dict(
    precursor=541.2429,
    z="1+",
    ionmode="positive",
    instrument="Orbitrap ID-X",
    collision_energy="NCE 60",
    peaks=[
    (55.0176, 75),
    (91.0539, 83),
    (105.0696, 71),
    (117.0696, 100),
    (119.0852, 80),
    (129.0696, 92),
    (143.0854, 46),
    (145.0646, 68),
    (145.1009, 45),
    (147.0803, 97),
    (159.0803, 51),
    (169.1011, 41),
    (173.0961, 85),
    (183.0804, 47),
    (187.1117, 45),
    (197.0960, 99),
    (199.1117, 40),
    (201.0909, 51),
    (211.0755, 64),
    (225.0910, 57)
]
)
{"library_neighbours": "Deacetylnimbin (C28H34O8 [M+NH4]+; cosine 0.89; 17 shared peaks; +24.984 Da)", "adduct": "[M+H]+", "formula": "C30H36O9", "fragments": "197.0960 C14H13O+, 173.0961 C12H13O+, 147.0803 C10H11O+, 129.0696 C10H9+, 117.0696 C9H9+", "rdbe": "13", "class": "Lipids and lipid-like molecules > Prenol lipids > Triterpenoids", "np_class": "Terpenoids > Triterpenoids", "name": "Nimbin", "smiles": "COC(=O)CC1C2(C)C3=C(C)C(c4ccoc4)CC3OC2C(OC(C)=O)C2C(C)(C(=O)OC)C=CC(=O)C21C", "reported_from": "Azadirachta indica"}
